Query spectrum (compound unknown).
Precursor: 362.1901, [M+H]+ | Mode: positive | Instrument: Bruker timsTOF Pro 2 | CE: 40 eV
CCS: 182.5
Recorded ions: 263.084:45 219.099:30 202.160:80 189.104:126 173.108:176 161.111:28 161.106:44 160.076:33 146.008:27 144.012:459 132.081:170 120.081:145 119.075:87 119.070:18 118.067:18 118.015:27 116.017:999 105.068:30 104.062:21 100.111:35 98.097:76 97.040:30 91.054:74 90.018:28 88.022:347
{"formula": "C19H27N3O2S", "smiles": "CC1CCN(Cc2ccc(CNC(=O)CN3CSCC3=O)cc2)CC1"}
